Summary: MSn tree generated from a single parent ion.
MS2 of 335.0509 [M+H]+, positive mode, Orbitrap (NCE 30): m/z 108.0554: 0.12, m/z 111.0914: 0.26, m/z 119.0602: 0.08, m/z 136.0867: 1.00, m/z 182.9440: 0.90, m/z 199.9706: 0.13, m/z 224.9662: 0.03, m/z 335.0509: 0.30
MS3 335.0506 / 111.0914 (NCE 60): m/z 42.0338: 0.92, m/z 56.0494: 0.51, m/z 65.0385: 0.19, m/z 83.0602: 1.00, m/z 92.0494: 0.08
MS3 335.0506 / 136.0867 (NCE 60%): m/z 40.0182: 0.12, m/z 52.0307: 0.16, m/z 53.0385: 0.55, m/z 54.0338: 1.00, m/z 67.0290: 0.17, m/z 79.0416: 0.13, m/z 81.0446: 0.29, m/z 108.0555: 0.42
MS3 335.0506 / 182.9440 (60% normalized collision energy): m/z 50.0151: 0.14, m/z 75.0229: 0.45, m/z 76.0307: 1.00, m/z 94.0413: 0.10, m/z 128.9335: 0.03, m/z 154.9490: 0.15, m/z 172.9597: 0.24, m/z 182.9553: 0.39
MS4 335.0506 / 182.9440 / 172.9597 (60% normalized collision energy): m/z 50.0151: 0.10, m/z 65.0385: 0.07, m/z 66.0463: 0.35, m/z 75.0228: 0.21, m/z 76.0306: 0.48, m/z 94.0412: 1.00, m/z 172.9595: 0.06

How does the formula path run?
C14H16BrN4O+, minus C8H5BrN2O gives C6H11N2+
C14H16BrN4O+, minus C7H6BrNO gives C7H10N3+
C14H16BrN4O+, minus C7H12N4 gives C7H4BrO+
Q: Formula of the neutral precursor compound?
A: C14H15BrN4O
Q: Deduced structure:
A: C(=NNC(=O)c1cccc(Br)c1)c1cnn(CC)c1C
